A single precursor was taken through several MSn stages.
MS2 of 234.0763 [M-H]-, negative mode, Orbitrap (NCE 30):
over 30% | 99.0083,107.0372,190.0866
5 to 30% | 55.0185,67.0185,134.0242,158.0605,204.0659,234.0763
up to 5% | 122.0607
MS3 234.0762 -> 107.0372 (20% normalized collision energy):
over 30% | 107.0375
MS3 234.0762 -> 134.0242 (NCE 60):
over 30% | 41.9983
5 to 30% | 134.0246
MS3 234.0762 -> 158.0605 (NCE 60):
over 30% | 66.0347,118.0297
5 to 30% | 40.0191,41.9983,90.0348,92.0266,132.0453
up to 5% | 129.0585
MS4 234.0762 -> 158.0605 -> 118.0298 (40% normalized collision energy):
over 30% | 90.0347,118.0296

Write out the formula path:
C12H12NO4- -(C6H7O3)-> C6H5NO-
C12H12NO4- -(C5H8O2)-> C7H4NO2-
C12H12NO4- -(C2H4O3)-> C10H8NO- -(C3H4)-> C7H4NO-
1. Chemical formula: C12H13NO4
2. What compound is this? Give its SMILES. COc1ccccc1N1CC(C(=O)O)CC1=O
